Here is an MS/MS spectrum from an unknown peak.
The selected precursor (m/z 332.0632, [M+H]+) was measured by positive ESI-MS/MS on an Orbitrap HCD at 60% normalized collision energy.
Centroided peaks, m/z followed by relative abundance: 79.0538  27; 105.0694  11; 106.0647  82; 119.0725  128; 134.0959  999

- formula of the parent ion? C17H19BrNO+
- Any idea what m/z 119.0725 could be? C8H9N+
- What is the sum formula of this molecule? C17H18BrNO
- Functional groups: ketone, aniline nitrogen, benzene ring, aryl bromide
- Can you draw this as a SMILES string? CCc1ccc(NCCC(=O)c2ccc(Br)cc2)cc1
